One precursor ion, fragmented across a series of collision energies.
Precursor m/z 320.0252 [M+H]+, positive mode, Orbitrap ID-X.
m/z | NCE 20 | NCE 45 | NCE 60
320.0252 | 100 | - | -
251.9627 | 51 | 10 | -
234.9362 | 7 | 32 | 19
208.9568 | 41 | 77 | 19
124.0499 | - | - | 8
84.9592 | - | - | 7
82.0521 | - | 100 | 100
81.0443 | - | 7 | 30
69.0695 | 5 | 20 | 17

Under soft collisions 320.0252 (C10H15IN3O+) leads; under hard collisions 82.0521 (C4H6N2+) leads.
{"formula": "C10H14IN3O", "smiles": "Cn1ncc(I)c1C(=O)NC1CCCC1", "name": "N-cyclopentyl-4-iodo-1-methyl-1H-pyrazole-5-carboxamide"}
